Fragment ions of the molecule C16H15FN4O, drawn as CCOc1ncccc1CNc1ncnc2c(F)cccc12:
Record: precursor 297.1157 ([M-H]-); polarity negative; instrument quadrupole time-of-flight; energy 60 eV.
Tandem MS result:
over 30% | 142.041 [C8H4N3-] / 94.031 [C5H4NO-]
5 to 30% | 160.032 / 162.047 [C8H5FN3-] / 140.026 [C8H2N3-]
up to 5% | 119.024 [C6H3N2O-] / 120.025 / 100.019 [C7H2N-] / 135.035 / 115.028 [C7H3N2-] / 115.031 / 108.024 / 114.023 / 161.044
Collision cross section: 173.4
